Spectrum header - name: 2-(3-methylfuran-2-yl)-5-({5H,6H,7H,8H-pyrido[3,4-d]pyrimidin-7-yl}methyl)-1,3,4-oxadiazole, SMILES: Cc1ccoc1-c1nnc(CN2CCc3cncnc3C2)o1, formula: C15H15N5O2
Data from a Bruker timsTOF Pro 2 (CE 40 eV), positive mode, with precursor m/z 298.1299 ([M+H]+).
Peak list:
+++, above 30% of base peak: [148.088 [C8H10N3+]]
++, 5-30%: [135.080 / 134.071 [C7H8N3+] / 100.113 / 119.061 [C7H7N2+]]
+, below 5%: [120.068 [C7H8N2+] / 121.077 [C7H9N2+] / 120.056 [C6H6N3+] / 92.050 [C6H6N+] / 107.061 [C6H7N2+] / 133.063]
CCS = 171.2
